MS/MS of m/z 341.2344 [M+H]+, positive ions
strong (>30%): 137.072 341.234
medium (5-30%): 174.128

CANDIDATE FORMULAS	C12H30ClFN8 (+1.5 ppm), C20H28N4O (+2.4 ppm), C15H34FN2O3P (-5.8 ppm), C14H33ClN4O3 (+8.8 ppm); 20 CHNOPSFCl formulas within 10 ppm
FORMULA	C20H28N4O
SMILES	Cc1nn(C)c(C)c1C(=O)N(C)C1CCN(Cc2ccccc2)CC1
INSTRUMENT	Bruker timsTOF Pro 2
COLLISION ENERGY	20 eV
CCS	184.3
